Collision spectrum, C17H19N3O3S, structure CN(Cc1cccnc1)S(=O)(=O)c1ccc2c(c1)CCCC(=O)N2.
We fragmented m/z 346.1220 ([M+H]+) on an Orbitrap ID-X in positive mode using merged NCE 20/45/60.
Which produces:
<peaks>
m=346.1216 h=934
m=122.0833 h=474
m=121.0756 h=730
m=107.0600 h=999
m=104.0491 h=22
m=94.0647 h=399
m=93.0569 h=679
m=92.0490 h=86
m=80.0491 h=95
m=79.0413 h=400
m=68.0491 h=24
m=44.0493 h=45
</peaks>
